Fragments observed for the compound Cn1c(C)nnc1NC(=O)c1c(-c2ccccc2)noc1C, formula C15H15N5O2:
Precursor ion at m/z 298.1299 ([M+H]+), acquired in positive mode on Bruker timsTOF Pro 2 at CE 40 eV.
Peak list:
>30%: [144.0452 [C9H6NO+]]
5-30%: [116.0502 [C8H6N+], 113.0829 [C4H9N4+], 77.0389 [C6H5+]]
<5%: [139.0624 [C5H7N4O+]]
